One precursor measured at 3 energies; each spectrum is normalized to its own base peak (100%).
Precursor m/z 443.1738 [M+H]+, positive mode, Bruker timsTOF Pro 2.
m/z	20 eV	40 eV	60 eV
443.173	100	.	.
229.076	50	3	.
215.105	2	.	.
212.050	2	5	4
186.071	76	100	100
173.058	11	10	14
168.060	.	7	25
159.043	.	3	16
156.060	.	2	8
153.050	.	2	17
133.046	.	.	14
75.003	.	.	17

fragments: 173.058 C9H8F3+; 159.043 C8H6F3+
formula: C20H25F3N4O2S
smiles: CC(C)CC(NC(=O)Nc1nnc(C2CCOCC2)s1)c1cccc(C(F)(F)F)c1
